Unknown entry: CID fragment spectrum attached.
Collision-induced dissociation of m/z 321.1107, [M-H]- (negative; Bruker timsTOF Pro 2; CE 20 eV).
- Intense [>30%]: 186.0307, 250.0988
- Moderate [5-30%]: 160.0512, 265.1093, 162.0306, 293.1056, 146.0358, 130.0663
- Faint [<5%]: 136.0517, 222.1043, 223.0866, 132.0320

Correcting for [M-H]-, the parent compound comes out at 321.1107 + 1.0073 = 322.1180 Da.
Note: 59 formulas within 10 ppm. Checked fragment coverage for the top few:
C16H14N6O2 +0.5 ppm, 100%
C9H19F4N4O2P -0.6 ppm, 96%
C8H15F5N6O2 +1.0 ppm, 95%
C13H15FN6O3 -3.1 ppm, 100%
C11H14F4N6O +4.5 ppm, 100%
Result: C16H14N6O2 (+0.5 ppm, RDBE 13). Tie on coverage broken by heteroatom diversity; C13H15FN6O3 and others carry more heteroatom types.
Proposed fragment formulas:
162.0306 C7H4N3O2-, loss of C9H9N3
146.0358 C7H4N3O-, loss of C9H9N3O
136.0517 C6H6N3O-, loss of C10H7N3O
Assign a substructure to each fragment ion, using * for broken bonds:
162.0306 *C(=O)Nc1cnccc1C(N)=O
136.0517 *Nc1cnccc1C(N)=O
The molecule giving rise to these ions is Cc1cccc(-n2cc(C(=O)Nc3cnccc3C(N)=O)nn2)c1 (C16H14N6O2).
